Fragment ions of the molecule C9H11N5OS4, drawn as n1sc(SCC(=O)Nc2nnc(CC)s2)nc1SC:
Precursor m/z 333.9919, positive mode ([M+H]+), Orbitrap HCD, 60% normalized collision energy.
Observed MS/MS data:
dominant [>30%]: [103.9619]
intermediate [5-30%]: [75.0008	130.0431 [C4H8N3S+]	176.9610 [C4H5N2S3+]]
minor [<5%]: [44.9792 [CHS+]	74.0055 [C2H4NS+]	113.0164 [C4H5N2S+]	194.9716	204.9560 [C5H5N2OS3+]]
